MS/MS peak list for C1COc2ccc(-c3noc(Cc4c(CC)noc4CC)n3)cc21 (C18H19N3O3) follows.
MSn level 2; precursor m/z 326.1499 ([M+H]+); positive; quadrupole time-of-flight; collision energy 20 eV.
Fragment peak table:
TALL (>30%): 110.061; 138.092; 326.151. MEDIUM (5-30%): 159.056; 161.072; 166.087; 187.051.
Collision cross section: 186.0
